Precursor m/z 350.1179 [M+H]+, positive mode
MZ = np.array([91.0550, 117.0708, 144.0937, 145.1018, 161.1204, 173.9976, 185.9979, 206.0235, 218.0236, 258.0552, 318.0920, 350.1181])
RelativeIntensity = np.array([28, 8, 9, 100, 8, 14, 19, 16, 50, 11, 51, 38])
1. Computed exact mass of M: 349.1096
2. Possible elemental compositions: C16H19N3O4S (+2.9 ppm), C18H17F2NO4 (-5.6 ppm), C13H21ClFN5OS (-9.5 ppm); 88 CHNOPSFCl formulas within 10 ppm
3. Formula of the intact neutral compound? C16H19N3O4S
4. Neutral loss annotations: CH4O (methanol) to 318.0920
5. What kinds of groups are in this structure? ester; methoxy; sulfonamide; benzene ring; piperidine; pyrazole
6. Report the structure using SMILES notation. COC(=O)c1cc(S(=O)(=O)N2CCCC(c3ccccc3)C2)[nH]n1
7. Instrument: Bruker timsTOF Pro 2
8. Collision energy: 20 eV
9. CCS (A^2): 181.1
